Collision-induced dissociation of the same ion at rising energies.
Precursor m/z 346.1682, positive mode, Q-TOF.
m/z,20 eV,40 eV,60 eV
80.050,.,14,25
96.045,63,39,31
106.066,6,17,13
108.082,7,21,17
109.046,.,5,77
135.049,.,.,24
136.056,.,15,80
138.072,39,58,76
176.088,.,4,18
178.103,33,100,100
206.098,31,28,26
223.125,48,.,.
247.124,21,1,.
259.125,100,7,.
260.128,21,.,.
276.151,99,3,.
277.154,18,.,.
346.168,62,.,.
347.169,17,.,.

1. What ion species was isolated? [M+H]+
2. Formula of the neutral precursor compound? C17H20FN5O2
3. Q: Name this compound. N-({1-[1-(4-fluoro-2-methylphenyl)-2-oxopiperidin-3-yl]-1H-1,2,3-triazol-4-yl}methyl)acetamide
4. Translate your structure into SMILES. c1c(F)ccc(N2CCCC(n3cc(CNC(C)=O)nn3)C2=O)c1C
